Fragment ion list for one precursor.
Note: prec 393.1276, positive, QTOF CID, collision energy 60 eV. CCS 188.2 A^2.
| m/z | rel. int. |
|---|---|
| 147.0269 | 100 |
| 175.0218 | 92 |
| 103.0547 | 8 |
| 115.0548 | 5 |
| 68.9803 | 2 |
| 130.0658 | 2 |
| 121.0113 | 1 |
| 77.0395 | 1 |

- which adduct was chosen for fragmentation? [M+H]+
- Elemental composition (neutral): C22H20N2O3S
- What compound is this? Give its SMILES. COC(=O)C(Cc1c[nH]c2ccccc12)NC(=O)c1sc2ccccc2c1C
